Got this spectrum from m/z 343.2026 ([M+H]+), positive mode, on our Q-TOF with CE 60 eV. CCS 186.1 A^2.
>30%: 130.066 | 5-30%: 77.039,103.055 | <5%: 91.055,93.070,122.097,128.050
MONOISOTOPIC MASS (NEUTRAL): 342.1943
Precursor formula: C20H27N2O3+
Which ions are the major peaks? 130.066 C9H8N+, 93.070 C7H9+, 77.039 C6H5+
Fragment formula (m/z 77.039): C6H5+
Neutral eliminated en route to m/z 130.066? C11H19NO3
Structurally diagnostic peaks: 130.066 = indolylmethyl (quinolinium), 77.039 = phenyl
Molecular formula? C20H26N2O3
What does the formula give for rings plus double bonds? 9
Groups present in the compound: amide; alcohol; benzene ring; indole; piperidine
Translate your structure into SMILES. CCOC1CC(O)C12CCN(C(=O)Cc1c[nH]c3ccccc13)CC2
